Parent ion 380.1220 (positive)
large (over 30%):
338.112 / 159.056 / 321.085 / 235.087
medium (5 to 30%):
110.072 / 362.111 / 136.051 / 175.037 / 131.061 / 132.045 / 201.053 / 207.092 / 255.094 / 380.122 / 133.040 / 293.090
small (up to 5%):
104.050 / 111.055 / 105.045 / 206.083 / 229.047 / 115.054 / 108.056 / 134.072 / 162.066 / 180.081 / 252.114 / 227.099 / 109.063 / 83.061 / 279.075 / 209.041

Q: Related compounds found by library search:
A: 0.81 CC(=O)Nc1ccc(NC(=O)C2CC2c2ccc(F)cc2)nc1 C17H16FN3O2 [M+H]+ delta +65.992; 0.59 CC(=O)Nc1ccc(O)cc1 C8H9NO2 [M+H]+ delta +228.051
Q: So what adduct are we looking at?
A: [M+H]+
Q: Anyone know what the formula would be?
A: C18H16F3N3O3
Q: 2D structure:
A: CC(=O)Nc1ccc(NC(=O)C2CC2c2ccc(OC(F)(F)F)cc2)nc1
Q: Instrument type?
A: Bruker timsTOF Pro 2
Q: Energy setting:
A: 40 eV
Q: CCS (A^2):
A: 198.8
